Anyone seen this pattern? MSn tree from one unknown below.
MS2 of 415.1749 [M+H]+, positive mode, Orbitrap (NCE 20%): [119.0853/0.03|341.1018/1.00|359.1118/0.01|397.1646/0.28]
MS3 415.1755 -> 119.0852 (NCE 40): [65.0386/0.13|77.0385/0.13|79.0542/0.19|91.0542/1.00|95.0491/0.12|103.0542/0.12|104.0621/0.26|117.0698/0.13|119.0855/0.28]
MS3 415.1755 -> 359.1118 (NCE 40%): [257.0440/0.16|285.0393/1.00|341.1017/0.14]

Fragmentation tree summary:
C23H27O7+ -(C4H8)-> C19H19O7+
FORMULA: C23H26O7
CLASS: Benzopyrans
NP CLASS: Shikimates and Phenylpropanoids; Xanthones; Plant xanthones
SMILES: CC(C)=CCc1c(O)cc2oc3cc(O)c(O)c(CCC(C)(C)O)c3c(=O)c2c1O
NAME: Garcinone C
MAIN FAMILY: Clusiaceae
